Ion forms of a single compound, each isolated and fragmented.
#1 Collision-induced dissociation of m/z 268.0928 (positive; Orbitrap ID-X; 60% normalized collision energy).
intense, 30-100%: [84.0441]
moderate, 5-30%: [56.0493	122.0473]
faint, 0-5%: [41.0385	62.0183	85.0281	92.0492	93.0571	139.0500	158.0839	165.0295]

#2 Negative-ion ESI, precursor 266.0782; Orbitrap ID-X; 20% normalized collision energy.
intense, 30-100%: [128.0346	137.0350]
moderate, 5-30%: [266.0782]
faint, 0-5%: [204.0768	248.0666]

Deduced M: 267.0855 from 268.0928 as [M+H]+, 267.0855 from 266.0782 as [M-H]-.
1. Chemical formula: C11H13N3O5
2. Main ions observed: from the [M+H]+ precursor, 122.0473 C6H6N2O+; 84.0441 C4H6NO+; 56.0493 C3H6N+; 41.0385 C3H5+
3. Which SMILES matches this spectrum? NC(CCC(=O)Nc1ccc([N+](=O)[O-])cc1)C(=O)O
